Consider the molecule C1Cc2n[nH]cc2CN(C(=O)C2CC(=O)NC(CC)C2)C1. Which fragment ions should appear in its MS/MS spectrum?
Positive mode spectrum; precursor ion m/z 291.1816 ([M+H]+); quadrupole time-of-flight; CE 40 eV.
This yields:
intense	109.0769	121.0769
moderate	83.0859	94.0656	95.0609	108.0814	110.0605	126.0923	136.0768	138.1035	154.0880	171.1134
Collision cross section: 167.9
